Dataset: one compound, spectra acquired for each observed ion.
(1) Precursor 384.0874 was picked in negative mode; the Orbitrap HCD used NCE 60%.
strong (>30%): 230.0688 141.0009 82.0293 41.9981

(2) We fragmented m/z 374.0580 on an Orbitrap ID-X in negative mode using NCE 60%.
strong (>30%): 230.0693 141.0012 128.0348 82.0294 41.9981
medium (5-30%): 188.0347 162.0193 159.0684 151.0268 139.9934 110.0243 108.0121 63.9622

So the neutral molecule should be 339.0892 from 384.0874 as [M+HCOO]-, 339.0886 from 374.0580 as [M+Cl]-.
Question: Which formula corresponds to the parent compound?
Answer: C14H17N3O5S
Question: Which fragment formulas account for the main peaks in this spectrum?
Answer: from the [M+HCOO]- precursor, 141.0009 C6H5O2S-, 82.0293 C4H4NO-, 41.9981 CNO-
Question: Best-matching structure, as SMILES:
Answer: CN(C)S(=O)(=O)c1ccc(C(=O)NC2CCC(=O)NC2=O)cc1
